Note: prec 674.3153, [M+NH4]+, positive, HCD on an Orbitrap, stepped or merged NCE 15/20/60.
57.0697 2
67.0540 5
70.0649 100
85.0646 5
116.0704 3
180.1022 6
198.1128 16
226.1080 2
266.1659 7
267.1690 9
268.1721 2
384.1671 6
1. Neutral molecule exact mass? 656.2793
2. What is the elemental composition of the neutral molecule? C30H44N2O14
3. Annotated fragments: 384.1671 C18H26NO8+; 198.1128 C10H16NO3+; 180.1022 C10H14NO2+; 85.0646 C5H9O+; 70.0649 C4H8N+
4. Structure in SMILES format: C1CC(OC(=O)OCOC(=O)C2CCCN2C(=O)CCCCC(=O)N2CCCC2C(=O)OCOC(=O)OC2CCOCC2)CCO1
5. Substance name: amyloid P-IN-1
